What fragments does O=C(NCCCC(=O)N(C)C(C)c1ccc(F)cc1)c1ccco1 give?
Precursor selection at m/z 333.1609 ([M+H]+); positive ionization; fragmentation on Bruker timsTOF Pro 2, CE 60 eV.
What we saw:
strong (>30%): 77.0385 [C6H5+] 95.0129 [C5H3O2+] 103.0544 [C8H7+] 123.0608 [C8H8F+]
medium (5-30%): 100.0759 [C5H10NO+]
weak (<5%): 97.0447 [C6H6F+] 102.0466 [C8H6+] 121.0453 [C8H6F+]
Collision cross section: 178.9
